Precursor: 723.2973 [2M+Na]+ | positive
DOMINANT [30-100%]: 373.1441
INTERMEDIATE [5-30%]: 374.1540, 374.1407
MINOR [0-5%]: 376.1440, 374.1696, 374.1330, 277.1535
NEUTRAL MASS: 350.1543
FORMULA: C20H19FN4O
INSTRUMENT: Bruker timsTOF Pro 2
COLLISION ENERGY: 20/40/60 eV combined
CCS: 248.7
